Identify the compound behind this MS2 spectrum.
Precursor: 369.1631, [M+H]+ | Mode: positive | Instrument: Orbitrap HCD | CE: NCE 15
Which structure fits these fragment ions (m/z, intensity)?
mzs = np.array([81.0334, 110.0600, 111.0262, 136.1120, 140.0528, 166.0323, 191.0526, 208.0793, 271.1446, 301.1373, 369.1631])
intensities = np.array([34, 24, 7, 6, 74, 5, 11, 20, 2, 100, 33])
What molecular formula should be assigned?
C21H24N2O2S
Assigned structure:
O=C(NCCCc1ccccc1)N(CCc1cccs1)Cc1ccco1
